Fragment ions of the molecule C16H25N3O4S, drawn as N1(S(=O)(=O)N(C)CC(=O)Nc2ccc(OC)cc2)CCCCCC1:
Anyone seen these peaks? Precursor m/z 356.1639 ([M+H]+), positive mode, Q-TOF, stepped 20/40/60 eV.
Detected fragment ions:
    picco 70.0650 int. 3.4 C4H8N+
    picco 95.0492 int. 5.3 C6H7O+
    picco 96.0811 int. 3.5 C6H10N+
    picco 98.0969 int. 12.4 C6H12N+
    picco 100.1124 int. 48.3 C6H14N+
    picco 108.0118 int. 15.8 C2H6NO2S+
    picco 122.0605 int. 69.2 C7H8NO+
    picco 134.0604 int. 6.1 C8H8NO+
    picco 136.0757 int. 6.8 C8H10NO+
    picco 137.0831 int. 4.5 C8H11NO+
    picco 149.0478 int. 2.4 C8H7NO2+
    picco 150.0550 int. 4.5 C8H8NO2+
    picco 162.0585 int. 19.8 C6H12NO2S+
    picco 193.0974 int. 15.4 C10H13N2O2+
    picco 205.1009 int. 47.6
    picco 207.0975 int. 3.4
    picco 223.1115 int. 8.7
    picco 257.0596 int. 100.0 C10H13N2O4S+
    picco 259.0568 int. 6.9
    picco 356.1644 int. 22.3 C16H26N3O4S+
CCS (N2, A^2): 183.0
